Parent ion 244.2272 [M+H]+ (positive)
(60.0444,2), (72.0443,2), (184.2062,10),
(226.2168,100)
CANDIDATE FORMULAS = C14H29NO2 (+0.4 ppm)
FORMULA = C14H29NO2
PRECURSOR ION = C14H30NO2+
FRAGMENTS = 226.2168 C14H28NO+; 184.2062 C12H26N+
NEUTRAL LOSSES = H2O (water) to 226.2168
CLASS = Alcohols and polyols
GROUPS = amide; alcohol; long alkyl chain
SMILES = CC(=O)NCCCCCCCCCC(C)(C)O
INSTRUMENT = Orbitrap ID-X
COLLISION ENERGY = NCE 15
